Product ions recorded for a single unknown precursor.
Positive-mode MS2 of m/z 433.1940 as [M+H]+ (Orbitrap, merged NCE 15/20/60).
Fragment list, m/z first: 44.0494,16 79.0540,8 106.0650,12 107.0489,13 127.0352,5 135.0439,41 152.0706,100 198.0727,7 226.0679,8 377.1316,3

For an [M+H]+ ion, the uncharged species has mass 433.1940 - 1.0073 = 432.1867 Da.
82 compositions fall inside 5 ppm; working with C23H26F2N2O4 (+1.5 ppm; RDBE 11).
Breaking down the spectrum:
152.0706 C8H10NO2+, loss of C15H17F2NO2
135.0439 C8H7O2+, loss of C15H20F2N2O2
107.0489 C7H7O+, loss of C16H20F2N2O3
106.0650 C7H8N+, loss of C16H19F2NO4
44.0494 C2H6N+, loss of C21H21F2NO4
Annotated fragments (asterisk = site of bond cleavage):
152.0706 *NC(C(=O)O*)c1ccccc1
135.0439 *OC(=O)C(*)c1ccccc1
106.0650 *NC(*)c1ccccc1
Output: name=dapt; formula=C23H26F2N2O4; smiles=Fc1cc(F)cc(CC(=O)NC(C)C(=O)NC(C(=O)OC(C)(C)C)c2ccccc2)c1
State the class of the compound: Organic acids and derivatives > Carboxylic acids and derivatives > Amino acids, peptides, and analogues
